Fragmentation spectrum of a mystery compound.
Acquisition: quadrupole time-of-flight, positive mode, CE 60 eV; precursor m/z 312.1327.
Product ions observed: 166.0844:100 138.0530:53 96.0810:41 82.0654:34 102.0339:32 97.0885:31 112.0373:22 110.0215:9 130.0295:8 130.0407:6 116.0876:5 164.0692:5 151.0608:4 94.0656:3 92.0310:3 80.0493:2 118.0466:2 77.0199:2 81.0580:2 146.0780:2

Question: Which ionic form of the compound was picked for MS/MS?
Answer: [M+H]+
Question: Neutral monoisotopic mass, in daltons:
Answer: 311.1245
Question: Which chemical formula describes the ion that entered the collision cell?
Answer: C15H17F3N3O+
Question: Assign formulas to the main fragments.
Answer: 166.0844 C7H11F3N+; 138.0530 C5H7F3N+; 96.0810 C6H10N+
Question: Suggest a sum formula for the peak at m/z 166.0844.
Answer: C7H11F3N+
Question: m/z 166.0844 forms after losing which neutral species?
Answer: C8H6N2O
Question: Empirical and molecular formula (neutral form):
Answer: C15H16F3N3O
Question: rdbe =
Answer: 8
Question: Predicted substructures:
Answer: amide; tertiary amine; nitrile; benzene ring; piperidine; trifluoromethyl
Question: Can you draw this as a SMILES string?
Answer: CN1CC(NC(=O)c2cccc(C#N)c2)CCC1C(F)(F)F
